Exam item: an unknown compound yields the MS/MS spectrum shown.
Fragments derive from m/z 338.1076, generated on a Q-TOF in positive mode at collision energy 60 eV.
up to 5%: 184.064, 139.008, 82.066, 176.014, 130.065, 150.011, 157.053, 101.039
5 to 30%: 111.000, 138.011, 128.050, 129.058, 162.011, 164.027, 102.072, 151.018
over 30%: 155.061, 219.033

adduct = [M+H]+
formula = C16H17ClFN3O2
groups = amide, alcohol, benzene ring, pyrrolidine, pyrazole, aryl chloride
smiles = C(=O)(c1nn(-c2ccccc2Cl)cc1C)N1CC(F)CC1CO
name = [(2S,4S)-1-[1-(2-chlorophenyl)-4-methyl-1H-pyrazole-3-carbonyl]-4-fluoropyrrolidin-2-yl]methanol
